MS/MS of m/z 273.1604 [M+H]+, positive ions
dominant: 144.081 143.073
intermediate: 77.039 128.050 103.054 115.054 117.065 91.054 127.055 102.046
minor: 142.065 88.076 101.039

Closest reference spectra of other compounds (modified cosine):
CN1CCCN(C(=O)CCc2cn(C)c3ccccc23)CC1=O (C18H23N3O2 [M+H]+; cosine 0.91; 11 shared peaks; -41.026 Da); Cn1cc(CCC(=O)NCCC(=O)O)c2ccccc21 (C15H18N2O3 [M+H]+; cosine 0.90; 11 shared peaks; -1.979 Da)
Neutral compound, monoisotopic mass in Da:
272.1525
Formula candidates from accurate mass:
C8H22ClFN6O (+1.3 ppm), C16H20N2O2 (+2.4 ppm), C15H25ClO2 (-4.4 ppm); 13 CHNOPSFCl formulas within 10 ppm
Q: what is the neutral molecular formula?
C16H20N2O2
Any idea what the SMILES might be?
Cn1cc(CCC(=O)N2CCOCC2)c2ccccc21
Instrument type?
Bruker timsTOF Pro 2
Collision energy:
60 eV
CCS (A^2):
161.6
